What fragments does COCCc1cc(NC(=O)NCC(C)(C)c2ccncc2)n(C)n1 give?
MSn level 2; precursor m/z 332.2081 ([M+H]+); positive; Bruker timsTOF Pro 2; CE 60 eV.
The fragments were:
30-100%: 106.066, 109.064, 124.088, 150.067
5-30%: 80.050, 81.046, 83.025, 83.061, 95.061, 120.082, 121.089, 122.097
CCS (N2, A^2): 171.7
